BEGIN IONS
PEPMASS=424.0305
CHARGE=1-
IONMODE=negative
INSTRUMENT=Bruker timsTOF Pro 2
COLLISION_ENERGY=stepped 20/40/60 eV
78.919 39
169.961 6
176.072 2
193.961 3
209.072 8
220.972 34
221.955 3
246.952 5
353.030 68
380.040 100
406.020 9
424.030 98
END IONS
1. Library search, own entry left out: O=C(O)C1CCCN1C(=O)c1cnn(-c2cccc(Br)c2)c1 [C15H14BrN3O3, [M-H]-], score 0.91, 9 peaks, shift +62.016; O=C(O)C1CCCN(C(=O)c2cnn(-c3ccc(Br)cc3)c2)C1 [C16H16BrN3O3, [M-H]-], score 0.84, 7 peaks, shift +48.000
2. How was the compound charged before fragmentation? [M-H]-
3. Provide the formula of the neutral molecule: C20H16BrN3O3
4. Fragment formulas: 380.040 C19H15BrN3O-, 353.030 C18H14BrN2O-, 78.919 Br-
5. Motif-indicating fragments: 78.919 = bromide
6. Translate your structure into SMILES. O=C(O)C1Cc2ccccc2CN1C(=O)c1cnn(-c2ccc(Br)cc2)c1
